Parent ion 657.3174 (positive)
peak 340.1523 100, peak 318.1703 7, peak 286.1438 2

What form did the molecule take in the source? [2M+Na]+. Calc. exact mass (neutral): 317.1627. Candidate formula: C18H23NO4. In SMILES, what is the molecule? COCC1CC(OC)CN1C(=O)Cc1c(C)oc2ccccc12. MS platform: Bruker timsTOF Pro 2. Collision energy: 40 eV. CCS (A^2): 248.1.
